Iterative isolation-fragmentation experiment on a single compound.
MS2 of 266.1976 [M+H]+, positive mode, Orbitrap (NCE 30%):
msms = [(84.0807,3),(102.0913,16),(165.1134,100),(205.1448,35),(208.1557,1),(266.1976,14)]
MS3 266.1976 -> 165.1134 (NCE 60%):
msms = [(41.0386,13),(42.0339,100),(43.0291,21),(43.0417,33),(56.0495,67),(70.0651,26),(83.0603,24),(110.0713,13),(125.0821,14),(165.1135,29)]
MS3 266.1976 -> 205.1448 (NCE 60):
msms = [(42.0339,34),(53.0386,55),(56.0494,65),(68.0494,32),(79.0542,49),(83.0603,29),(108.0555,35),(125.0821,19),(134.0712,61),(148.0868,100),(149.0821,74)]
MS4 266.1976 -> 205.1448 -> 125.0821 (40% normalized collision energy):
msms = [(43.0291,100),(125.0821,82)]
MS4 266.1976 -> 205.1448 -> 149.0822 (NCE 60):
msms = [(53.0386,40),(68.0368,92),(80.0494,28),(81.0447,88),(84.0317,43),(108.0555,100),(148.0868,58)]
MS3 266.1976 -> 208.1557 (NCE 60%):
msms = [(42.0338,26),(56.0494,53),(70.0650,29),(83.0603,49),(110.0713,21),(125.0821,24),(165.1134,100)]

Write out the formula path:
C13H24N5O+ -(C5H11NO)-> C8H13N4+
C13H24N5O+ -(C2H7NO)-> C11H17N4+ -(C6H8)-> C5H9N4+
C13H24N5O+ -(C2H7NO)-> C11H17N4+ -(C4H8)-> C7H9N4+
C13H24N5O+ -(C3H6O)-> C10H18N5+
FORMULA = C13H23N5O
SMILES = Cc1nc(N2CC(C)N(CCO)C(C)C2)nnc1C
